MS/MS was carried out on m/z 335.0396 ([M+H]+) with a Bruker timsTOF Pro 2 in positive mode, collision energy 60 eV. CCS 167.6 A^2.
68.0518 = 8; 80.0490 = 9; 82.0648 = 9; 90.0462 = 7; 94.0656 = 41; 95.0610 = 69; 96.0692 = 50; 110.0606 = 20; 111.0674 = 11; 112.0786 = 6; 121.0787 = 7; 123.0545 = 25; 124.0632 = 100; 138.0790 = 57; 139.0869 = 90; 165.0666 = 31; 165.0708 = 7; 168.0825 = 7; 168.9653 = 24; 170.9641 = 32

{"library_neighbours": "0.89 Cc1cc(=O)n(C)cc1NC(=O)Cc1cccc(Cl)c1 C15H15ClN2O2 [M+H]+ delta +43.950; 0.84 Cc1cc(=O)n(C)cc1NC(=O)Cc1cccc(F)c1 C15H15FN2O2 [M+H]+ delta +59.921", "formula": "C15H15BrN2O2", "precursor_ion": "C15H16BrN2O2+", "fragments": "165.0666 C8H9N2O2+, 139.0869 C7H11N2O+, 138.0790 C7H10N2O+, 124.0632 C6H8N2O+, 123.0545 C6H7N2O+, 96.0692 C5H8N2+, 95.0610 C5H7N2+, 94.0656 C6H8N+", "smiles": "Cc1cc(=O)n(C)cc1NC(=O)Cc1ccccc1Br"}
